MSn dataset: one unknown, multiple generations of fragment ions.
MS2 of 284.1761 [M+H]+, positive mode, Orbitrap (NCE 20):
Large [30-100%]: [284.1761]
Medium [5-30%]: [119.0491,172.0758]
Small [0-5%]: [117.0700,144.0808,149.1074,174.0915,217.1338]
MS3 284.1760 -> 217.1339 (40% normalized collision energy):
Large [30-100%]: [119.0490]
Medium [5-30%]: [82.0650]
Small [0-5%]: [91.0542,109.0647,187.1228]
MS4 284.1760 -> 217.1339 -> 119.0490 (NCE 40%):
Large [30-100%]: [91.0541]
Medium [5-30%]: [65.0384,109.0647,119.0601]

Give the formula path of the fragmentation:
C17H22N3O+ -(C4H5N)-> C13H17N2O+
Deduce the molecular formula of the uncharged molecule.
C17H21N3O
Structure, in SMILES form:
Cc1ccc(-c2nc(CN3CC4CNCC4C3)co2)cc1
